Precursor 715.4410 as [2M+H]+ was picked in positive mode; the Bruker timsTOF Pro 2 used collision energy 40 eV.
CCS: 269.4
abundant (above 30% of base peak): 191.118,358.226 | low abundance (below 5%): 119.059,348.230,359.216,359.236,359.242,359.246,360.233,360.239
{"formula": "C19H27N5O2", "smiles": "C1(c2ncc[nH]2)CC(OC)CN1C(=O)c1ccc(N(CC)CCC)nc1", "name": "N-ethyl-5-[(4R)-2-(1H-imidazol-2-yl)-4-methoxypyrrolidine-1-carbonyl]-N-propylpyridin-2-amine"}
